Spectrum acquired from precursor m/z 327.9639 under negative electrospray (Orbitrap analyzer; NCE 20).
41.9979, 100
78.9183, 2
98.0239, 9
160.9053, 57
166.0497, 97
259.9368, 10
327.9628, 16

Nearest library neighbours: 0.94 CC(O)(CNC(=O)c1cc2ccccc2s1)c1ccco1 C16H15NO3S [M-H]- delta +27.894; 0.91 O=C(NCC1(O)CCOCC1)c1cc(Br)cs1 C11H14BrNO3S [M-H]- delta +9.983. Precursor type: [M-H]-. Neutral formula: C12H12BrNO3S. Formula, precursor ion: C12H11BrNO3S-. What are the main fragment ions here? 166.0497 C8H8NO3-; 160.9053 C4H2BrS-; 98.0239 C4H4NO2-; 41.9979 CNO-. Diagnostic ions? 78.9183 = bromide; 41.9979 = cyanate. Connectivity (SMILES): c1(Br)csc(C(=O)NCC(C)(O)c2ccco2)c1.
